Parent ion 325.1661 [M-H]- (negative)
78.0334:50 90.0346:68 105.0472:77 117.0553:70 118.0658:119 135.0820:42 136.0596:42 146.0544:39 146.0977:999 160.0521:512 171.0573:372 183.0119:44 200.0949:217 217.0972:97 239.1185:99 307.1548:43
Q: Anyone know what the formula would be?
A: C18H22N4O2
Q: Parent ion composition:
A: C18H21N4O2-
Q: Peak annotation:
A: 239.1185 C15H15N2O-, 217.0972 C12H13N2O2-, 200.0949 C12H12N2O-, 171.0573 C10H7N2O-, 160.0521 C8H6N3O-, 146.0977 C10H12N-, 118.0658 C8H8N-, 105.0472 C6H5N2-
Q: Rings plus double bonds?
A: 10
Q: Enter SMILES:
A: O=C(NC1CC(O)C1n1cccn1)C1(c2cccnc2)CCCC1
Q: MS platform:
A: Bruker timsTOF Pro 2
Q: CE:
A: 40 eV
Q: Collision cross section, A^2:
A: 174.0
